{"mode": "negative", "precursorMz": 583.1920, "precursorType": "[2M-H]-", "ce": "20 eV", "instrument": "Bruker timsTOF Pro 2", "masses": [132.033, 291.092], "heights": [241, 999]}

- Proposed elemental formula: C13H16N4O2S
- Ring/double-bond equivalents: 8
